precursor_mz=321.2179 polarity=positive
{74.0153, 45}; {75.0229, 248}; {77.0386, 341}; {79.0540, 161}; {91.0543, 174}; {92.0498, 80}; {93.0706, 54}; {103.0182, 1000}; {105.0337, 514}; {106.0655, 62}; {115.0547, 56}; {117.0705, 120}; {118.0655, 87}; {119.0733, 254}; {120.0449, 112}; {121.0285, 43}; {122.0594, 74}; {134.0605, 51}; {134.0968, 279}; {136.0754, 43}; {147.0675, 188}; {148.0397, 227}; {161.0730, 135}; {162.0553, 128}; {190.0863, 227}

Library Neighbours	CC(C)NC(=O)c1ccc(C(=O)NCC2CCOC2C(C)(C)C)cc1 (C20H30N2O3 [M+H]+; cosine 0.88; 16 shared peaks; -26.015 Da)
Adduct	[M+H]+
Formula	C18H28N2O3
Diagnostic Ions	105.0337 = benzoyl; 77.0386 = phenyl
Smiles	CC(C)NC(=O)c1ccc(C(=O)N(C)C(CO)C(C)(C)C)cc1
Instrument	Bruker timsTOF Pro 2
Collision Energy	60 eV
Ccs	187.4
